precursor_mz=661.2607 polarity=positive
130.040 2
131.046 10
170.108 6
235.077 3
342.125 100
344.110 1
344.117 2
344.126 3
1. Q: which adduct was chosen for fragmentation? [2M+Na]+
2. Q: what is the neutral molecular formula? C16H21N3O2S
3. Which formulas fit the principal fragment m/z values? 342.125 C16H21N3NaO2S+
4. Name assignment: N,2,3,4,5,6-hexamethyl-N-(pyrazin-2-yl)benzene-1-sulfonamide
5. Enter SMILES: Cc1c(C)c(C)c(S(=O)(=O)N(C)c2cnccn2)c(C)c1C
6. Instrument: Bruker timsTOF Pro 2
7. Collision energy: 40 eV
8. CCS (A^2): 260.9
